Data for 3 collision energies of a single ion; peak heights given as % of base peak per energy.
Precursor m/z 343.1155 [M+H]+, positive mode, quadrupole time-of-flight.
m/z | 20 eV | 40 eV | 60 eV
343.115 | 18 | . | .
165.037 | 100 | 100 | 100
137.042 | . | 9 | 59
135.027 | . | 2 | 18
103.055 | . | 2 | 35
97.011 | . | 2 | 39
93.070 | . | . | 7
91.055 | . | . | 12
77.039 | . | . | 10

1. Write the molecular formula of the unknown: C15H22N2O3S2
2. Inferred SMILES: N(C)S(=O)(=O)C1CCN(C(=O)c2csc3c2CCCC3)CC1
